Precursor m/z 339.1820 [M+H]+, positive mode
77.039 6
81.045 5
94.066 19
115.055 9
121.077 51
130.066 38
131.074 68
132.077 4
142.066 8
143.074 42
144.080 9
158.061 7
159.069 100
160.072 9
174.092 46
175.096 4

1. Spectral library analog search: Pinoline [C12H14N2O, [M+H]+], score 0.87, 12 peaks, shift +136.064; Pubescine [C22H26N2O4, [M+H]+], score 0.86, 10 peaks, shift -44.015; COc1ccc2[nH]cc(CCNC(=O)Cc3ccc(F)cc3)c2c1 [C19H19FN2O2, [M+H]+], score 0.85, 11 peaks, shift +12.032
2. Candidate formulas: C19H22N4O2 (+1.3 ppm), C16H23FN4O3 (-2.1 ppm), C15H30O6S (-4.7 ppm), C16H32ClO3P (-9.0 ppm), C15H18N10 (+9.3 ppm); 39 CHNOPSFCl formulas within 10 ppm
3. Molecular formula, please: C19H22N4O2
4. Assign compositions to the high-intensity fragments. 174.092 C11H12NO+; 143.074 C10H9N+; 131.074 C9H9N+; 130.066 C9H8N+; 121.077 C7H9N2+
5. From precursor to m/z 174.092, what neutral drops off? C8H11N3O
6. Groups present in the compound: amide; methoxy; benzene ring; indole; pyrazole
7. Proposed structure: c1c(OC)ccc2[nH]cc(CCNC(=O)C3CCc4cn[nH]c4C3)c12
8. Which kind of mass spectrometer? Bruker timsTOF Pro 2
9. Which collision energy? 60 eV
10. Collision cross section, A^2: 175.6
